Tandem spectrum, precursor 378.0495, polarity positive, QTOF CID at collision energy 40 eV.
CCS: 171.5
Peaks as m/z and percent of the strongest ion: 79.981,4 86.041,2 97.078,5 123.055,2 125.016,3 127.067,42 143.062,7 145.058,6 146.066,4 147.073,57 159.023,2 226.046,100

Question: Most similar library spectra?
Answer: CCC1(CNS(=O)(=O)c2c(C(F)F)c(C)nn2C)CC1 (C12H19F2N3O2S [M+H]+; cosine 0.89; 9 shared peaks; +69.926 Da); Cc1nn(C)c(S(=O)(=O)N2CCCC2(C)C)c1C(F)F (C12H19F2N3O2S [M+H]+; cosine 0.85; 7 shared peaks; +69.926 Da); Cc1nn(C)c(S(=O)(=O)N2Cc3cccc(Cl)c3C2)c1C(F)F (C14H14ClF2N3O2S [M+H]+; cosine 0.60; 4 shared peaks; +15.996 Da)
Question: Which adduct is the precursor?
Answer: [M+H]+
Question: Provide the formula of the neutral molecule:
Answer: C14H14ClF2N3O3S
Question: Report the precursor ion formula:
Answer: C14H15ClF2N3O3S+
Question: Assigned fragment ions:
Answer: 147.073 C6H9F2N2+; 97.078 C5H9N2+; 79.981 H2NO2S+
Question: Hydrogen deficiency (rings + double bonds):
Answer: 8
Question: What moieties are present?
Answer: sulfonamide, benzene ring, pyrazole, aryl chloride
Question: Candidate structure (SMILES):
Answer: Cc1nn(C)c(S(=O)(=O)NC2COc3cccc(Cl)c32)c1C(F)F
